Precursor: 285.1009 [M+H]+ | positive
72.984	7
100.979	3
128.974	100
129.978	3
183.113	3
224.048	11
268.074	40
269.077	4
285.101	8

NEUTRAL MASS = 284.0928
FORMULA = C13H17ClN2O3
SMILES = NC(=O)CCC1CCCN(C(=O)c2ccc(Cl)o2)C1
INSTRUMENT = Bruker timsTOF Pro 2
COLLISION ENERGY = stepped 20/40/60 eV
CCS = 159.8
